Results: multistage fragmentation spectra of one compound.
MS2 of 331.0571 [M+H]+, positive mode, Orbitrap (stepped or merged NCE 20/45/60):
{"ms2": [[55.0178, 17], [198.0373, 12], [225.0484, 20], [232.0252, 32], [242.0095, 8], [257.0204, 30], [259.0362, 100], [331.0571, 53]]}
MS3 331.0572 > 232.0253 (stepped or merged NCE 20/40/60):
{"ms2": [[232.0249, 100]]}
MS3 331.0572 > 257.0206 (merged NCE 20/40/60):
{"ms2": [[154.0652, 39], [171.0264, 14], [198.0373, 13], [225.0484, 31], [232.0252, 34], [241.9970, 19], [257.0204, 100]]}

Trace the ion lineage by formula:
C16H15N2O2S2+ -(C3H6O2)-> C13H9N2S2+
FORMULA: C16H14N2O2S2
CLASS: Organoheterocyclic compounds / Thienopyrimidines
SMILES: Cc1ccc(-c2csc3ncnc(SCCC(=O)O)c23)cc1
NAME: TTP 22
